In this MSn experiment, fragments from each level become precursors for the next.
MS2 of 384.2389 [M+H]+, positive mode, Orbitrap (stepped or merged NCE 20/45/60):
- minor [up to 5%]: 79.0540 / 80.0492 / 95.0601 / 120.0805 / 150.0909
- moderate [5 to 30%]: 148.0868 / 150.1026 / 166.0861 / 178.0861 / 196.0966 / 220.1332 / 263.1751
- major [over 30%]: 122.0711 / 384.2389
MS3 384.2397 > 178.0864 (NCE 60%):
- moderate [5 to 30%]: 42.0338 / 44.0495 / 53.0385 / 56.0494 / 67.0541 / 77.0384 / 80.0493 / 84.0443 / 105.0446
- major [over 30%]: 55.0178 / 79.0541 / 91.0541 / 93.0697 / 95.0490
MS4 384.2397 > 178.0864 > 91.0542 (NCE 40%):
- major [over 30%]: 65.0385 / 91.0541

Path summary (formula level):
C21H30N5O2+ -(C11H18N4)-> C10H12NO2+ -(C3H5NO2)-> C7H7+
Q: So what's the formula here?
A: C21H29N5O2
Q: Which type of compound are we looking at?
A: Organoheterocyclic compounds > Diazinanes > Piperazines
Q: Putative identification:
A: Tandospirone
Q: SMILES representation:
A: O=C1C2C3CCC(C3)C2C(=O)N1CCCCN1CCN(c2ncccn2)CC1
